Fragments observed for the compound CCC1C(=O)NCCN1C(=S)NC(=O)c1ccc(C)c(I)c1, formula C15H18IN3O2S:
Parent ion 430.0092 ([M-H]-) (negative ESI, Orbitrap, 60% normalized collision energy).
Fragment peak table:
- minor [up to 5%]: 98.060, 127.087, 276.918
- moderate [5 to 30%]: 41.998
- major [over 30%]: 126.904, 57.975
